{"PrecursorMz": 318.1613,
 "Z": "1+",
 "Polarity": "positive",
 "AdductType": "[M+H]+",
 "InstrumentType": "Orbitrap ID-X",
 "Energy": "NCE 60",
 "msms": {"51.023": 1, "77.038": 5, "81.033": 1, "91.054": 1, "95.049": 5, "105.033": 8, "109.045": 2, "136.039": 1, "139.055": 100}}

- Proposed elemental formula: C17H20FN3O2
- Enter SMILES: COc1ccc(Cn2cc3c(n2)CC(C)(C)CNC3=O)cc1F
- Can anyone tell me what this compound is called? 2-[(3-fluoro-4-methoxyphenyl)methyl]-7,7-dimethyl-2H,4H,5H,6H,7H,8H-pyrazolo[4,3-c]azepin-4-one
